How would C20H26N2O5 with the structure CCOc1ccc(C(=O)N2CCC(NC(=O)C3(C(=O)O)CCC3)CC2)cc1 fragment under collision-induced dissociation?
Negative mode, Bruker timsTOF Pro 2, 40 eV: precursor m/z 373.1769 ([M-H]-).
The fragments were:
moz 97.065 intensity 0.440 ion C6H9O-; moz 98.061 intensity 0.851 ion C5H8NO-; moz 111.082 intensity 0.105; moz 124.077 intensity 0.171 ion C7H10NO-; moz 152.108 intensity 1.000 ion C9H14NO-; moz 164.071 intensity 0.738 ion C9H10NO2-; moz 301.155 intensity 0.157 ion C17H21N2O3-; moz 329.186 intensity 0.421 ion C19H25N2O3-
CCS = 206.2
